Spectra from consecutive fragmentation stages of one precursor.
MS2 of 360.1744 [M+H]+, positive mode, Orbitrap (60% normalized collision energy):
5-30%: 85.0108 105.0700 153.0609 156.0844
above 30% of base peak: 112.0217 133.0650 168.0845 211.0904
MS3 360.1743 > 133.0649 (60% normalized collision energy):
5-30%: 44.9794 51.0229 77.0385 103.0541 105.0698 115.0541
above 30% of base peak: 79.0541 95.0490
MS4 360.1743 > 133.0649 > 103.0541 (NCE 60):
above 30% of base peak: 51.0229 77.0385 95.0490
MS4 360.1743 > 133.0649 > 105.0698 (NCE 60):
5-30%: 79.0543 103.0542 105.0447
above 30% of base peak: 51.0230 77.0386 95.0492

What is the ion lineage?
C19H26N3O2S+ -(C10H17N3OS)-> C9H9O+ -(CH2O)-> C8H7+
C19H26N3O2S+ -(C10H17N3OS)-> C9H9O+ -(CO)-> C8H9+
Question: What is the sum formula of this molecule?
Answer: C19H25N3O2S
Question: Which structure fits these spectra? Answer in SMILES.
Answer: CC(C)(C)c1nc(CCNC(=O)NC2c3ccccc3CC2O)cs1
